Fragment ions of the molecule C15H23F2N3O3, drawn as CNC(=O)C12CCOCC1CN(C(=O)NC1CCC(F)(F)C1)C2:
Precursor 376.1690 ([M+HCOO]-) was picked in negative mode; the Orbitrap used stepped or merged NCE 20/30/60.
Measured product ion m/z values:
44.9977 [999]
183.1137 [811] [C9H15N2O2-]
330.1631 [324] [C15H22F2N3O3-]
153.1027 [64] [C8H13N2O-]
126.0920 [45] [C7H12NO-]
94.0656 [39] [C6H8N-]
376.1689 [36]
108.0818 [28] [C7H10N-]
